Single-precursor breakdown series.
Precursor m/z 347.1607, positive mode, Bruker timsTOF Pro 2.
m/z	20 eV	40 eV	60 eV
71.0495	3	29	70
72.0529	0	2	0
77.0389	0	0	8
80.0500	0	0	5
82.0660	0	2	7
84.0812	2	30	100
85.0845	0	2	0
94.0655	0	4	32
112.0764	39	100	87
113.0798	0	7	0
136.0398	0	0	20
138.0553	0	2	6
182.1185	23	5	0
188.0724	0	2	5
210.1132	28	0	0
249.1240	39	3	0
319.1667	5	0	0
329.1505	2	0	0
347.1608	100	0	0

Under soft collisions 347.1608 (C18H23N2O5+) leads; under hard collisions 84.0812 (C5H10N+) leads.
Which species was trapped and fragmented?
[M+H]+
What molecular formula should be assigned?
C18H22N2O5
What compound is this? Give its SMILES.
O=C(Nc1ccc2c(c1)OCO2)C1CCN(C(=O)C2CCCO2)CC1
